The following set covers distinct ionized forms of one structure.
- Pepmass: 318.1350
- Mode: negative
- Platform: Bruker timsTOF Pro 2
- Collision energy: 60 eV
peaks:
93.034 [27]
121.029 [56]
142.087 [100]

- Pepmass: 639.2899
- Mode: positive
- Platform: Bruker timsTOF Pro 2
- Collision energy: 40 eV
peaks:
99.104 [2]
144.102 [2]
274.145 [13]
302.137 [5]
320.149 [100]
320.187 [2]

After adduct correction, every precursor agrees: 319.1423 from 318.1350 as [M-H]-; 319.1413 from 639.2899 as [2M+H]+.
Q: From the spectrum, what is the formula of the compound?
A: C17H21NO5
Q: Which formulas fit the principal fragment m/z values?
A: from the [2M+H]+ precursor, 320.149 C17H22NO5+, 302.137 C17H20NO4+, 274.145 C16H20NO3+
Q: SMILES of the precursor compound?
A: CC1(C(=O)O)CCCN(C(=O)Cc2ccc3c(c2)OCCO3)C1
